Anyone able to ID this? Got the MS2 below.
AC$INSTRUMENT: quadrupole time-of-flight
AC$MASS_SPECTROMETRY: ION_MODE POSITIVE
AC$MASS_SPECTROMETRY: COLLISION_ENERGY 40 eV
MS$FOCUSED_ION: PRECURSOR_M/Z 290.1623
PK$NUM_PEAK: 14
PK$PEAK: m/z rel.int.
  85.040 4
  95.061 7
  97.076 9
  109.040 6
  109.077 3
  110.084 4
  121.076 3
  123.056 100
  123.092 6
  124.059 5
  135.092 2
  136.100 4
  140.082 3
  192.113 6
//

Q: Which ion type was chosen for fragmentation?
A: [M+H]+
Q: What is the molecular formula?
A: C14H19N5O2
Q: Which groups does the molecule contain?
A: amide, pyrazole
Q: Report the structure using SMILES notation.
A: Cc1cnn(C)c1C(=O)NC1CCCC1Oc1cn[nH]c1
